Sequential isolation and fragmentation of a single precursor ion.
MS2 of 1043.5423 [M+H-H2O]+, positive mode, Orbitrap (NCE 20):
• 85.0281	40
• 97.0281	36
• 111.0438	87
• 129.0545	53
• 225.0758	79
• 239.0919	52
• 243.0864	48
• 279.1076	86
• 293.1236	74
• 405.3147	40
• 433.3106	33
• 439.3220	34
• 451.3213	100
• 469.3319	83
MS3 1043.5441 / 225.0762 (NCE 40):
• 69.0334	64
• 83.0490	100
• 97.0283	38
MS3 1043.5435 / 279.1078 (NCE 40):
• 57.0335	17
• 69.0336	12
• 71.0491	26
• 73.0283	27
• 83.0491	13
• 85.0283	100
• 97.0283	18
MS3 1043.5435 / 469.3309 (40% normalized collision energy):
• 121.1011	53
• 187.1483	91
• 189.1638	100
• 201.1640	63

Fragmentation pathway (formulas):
C52H83O21+, minus C41H64O13 gives C11H19O8+
C52H83O21+, minus C22H38O17 gives C30H45O4+
Which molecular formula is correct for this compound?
C52H84O22
Ontology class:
Lipids and lipid-like molecules > Prenol lipids > Triterpenoids
Output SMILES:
CC1OC(OC2C(O)COC(OC3C(C)OC(OC4C(OC(=O)C56CCC(C)(C)CC5C5=CCC7C8(C)CC(O)C(O)C(C)(CO)C8C(O)CC7(C)C5(C)CC6)OCC(O)C4O)C(O)C3O)C2O)C(O)C(O)C1O
